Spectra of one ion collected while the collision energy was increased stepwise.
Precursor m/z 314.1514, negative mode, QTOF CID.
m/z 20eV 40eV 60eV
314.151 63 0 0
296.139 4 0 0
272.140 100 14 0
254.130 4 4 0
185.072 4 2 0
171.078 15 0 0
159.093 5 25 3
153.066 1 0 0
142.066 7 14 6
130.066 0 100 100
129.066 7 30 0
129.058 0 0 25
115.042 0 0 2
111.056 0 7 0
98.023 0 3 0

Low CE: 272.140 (C15H18N3O2-) most intense. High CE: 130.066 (C9H8N-) most intense.
1. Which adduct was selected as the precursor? [M-H]-
2. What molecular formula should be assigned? C17H21N3O3
3. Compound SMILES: N(CCc1cc2ccccc2[nH]1)C(=O)C1CC(O)CN1C(C)=O
